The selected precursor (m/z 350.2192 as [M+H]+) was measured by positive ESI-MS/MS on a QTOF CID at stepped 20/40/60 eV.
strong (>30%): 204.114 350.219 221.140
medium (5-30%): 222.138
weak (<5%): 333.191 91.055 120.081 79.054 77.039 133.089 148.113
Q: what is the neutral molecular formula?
C17H27N5O3
Precursor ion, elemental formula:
C17H28N5O3+
Top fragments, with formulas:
333.191 C17H25N4O3+; 221.140 C11H17N4O+; 204.114 C11H14N3O+; 120.081 C8H10N+; 91.055 C7H7+
Structural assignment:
CC(C(=O)NCC1CCCO1)N1CCCC(c2cc(C(N)=O)[nH]n2)C1
Name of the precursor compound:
3-[1-(1-{[(oxolan-2-yl)methyl]carbamoyl}ethyl)piperidin-3-yl]-1H-pyrazole-5-carboxamide
